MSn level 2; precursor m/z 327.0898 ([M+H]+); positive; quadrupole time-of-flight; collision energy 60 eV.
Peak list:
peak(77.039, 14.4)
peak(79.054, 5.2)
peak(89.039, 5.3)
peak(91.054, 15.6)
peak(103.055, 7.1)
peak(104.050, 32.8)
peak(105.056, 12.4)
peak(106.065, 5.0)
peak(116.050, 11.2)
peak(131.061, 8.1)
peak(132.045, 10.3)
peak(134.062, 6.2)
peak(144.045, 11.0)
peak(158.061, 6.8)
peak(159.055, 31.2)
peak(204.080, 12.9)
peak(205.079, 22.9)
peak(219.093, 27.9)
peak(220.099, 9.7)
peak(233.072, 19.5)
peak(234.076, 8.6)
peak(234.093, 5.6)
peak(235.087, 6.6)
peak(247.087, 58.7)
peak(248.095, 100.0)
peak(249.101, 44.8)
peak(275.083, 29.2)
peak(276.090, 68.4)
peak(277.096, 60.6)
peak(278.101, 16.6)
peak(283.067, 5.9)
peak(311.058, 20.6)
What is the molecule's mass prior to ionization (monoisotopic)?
326.0822
How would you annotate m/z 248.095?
C16H12N2O+
State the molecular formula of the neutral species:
C18H15ClN2O2
Notes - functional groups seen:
methoxy, benzene ring, pyrimidine
Output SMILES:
COc1ccc(C=C(Cl)c2nc3c(C)cccc3c(=O)[nH]2)cc1
